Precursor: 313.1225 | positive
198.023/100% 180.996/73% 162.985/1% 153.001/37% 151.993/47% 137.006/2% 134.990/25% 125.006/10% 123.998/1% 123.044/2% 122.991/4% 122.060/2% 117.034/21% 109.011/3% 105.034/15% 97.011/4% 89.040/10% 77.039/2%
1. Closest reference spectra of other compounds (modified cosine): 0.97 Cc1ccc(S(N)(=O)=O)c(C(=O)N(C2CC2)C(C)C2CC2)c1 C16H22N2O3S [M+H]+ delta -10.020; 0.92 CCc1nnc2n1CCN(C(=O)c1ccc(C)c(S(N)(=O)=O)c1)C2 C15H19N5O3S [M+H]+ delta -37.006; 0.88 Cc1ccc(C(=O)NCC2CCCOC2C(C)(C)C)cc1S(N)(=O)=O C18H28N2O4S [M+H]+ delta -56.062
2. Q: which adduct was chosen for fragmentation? [M+H]+
3. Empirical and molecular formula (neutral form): C14H20N2O4S
4. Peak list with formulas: 198.023 C8H8NO3S+, 180.996 C8H5O3S+, 153.001 C7H5O2S+, 151.993 C7H4O2S+, 134.990 C7H3OS+, 117.034 C8H5O+, 105.034 C7H5O+, 89.040 C7H5+
5. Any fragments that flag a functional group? 105.034 = benzoyl
6. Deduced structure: CCOC1CC(NC(=O)c2cc(C)ccc2S(N)(=O)=O)C1
7. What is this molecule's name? 5-methyl-N-[(1s,3s)-3-ethoxycyclobutyl]-2-sulfamoylbenzamide
8. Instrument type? Bruker timsTOF Pro 2
9. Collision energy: 40 eV
10. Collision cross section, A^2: 177.8
